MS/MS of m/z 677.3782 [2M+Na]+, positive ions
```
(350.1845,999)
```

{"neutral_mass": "327.1947", "formula": "C19H25N3O2", "instrument": "Bruker timsTOF Pro 2", "collision_energy": "20 eV", "ccs": "251.3"}
